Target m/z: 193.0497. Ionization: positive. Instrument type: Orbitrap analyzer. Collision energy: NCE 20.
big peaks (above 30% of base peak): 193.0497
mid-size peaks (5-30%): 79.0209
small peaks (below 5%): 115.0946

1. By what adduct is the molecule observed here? [M+H]+
2. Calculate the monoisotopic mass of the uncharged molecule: 192.0423
3. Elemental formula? C10H8O4
4. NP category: Polyketides > Naphthalenes
5. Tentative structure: Oc1cc(O)c2c(O)cc(O)cc2c1
6. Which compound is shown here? 1,3,6,8-Tetrahydroxynaphthalene
7. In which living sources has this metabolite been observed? Aspergillus fumigatus, Aspergillus flavus
